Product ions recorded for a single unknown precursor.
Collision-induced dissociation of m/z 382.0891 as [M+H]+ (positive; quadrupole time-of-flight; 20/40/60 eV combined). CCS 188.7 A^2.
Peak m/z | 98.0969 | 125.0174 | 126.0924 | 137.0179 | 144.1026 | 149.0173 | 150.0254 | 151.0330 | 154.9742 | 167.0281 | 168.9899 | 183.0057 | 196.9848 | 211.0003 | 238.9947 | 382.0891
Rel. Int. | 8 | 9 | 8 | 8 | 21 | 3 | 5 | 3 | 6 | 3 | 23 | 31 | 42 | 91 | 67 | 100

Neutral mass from [M+H]+: 382.0891 - 1.0073 = 381.0818 Da.
Neutral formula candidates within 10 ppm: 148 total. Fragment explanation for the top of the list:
C16H19N3O4S2 +0.3 ppm, 100%
C14H13F2N7O2S -0.3 ppm, 100%
C12H15F3N5O4P +1.2 ppm, 100%
C11H20ClN7O2S2 +2.6 ppm, 100%
Parsimony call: C16H19N3O4S2 (+0.3 ppm, RDBE 9) beats C14H13F2N7O2S, which covers the fragments equally but needs more heteroatom kinds.
The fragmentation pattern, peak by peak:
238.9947 C9H7N2O2S2+, loss of C7H13NO2
211.0003 C8H7N2OS2+, loss of C8H13NO3
196.9848 C7H5N2OS2+, loss of C9H15NO3
183.0057 C7H7N2S2+, loss of C9H13NO4
168.9899 C6H5N2S2+, loss of C10H15NO4
The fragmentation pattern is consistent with CC1CCC(C(=O)O)CN1C(=O)CSCc1cc(=O)n2ccsc2n1, formula C16H19N3O4S2.
Closely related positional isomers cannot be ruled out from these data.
